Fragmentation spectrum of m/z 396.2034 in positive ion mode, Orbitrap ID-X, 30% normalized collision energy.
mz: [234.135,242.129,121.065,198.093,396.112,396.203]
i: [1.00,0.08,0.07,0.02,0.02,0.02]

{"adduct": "[M+H]+", "neutral_mass": "395.1957", "formula": "C21H25N5O3", "groups": "amide, methoxy, benzene ring, pyrazole, pyrimidine", "smiles": "CCCc1cc(=O)nc(-n2nc(C)cc2NC(=O)CCc2ccc(OC)cc2)[nH]1"}
